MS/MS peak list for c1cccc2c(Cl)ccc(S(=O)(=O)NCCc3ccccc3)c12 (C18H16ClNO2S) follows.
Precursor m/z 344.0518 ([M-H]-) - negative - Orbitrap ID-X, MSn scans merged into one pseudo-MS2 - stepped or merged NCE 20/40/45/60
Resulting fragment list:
strong (>30%): 161.0161 [C10H6Cl-] 176.0271 224.9780 [C10H6ClO2S-] 344.0514 [C18H15ClNO2S-]
medium (5-30%): 91.0550 [C7H7-] 118.0662 [C8H8N-] 177.0110 239.9891 [C10H7ClNO2S-]
